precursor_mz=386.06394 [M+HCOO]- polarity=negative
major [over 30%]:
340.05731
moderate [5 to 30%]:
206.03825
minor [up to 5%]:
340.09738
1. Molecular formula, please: C17H15N3OS2
2. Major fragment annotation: 340.05731 C17H14N3OS2-
3. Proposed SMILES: CC(O)(CNc1nc2cnccc2s1)c1cc2ccccc2s1
4. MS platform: Orbitrap ID-X
5. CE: NCE 15%
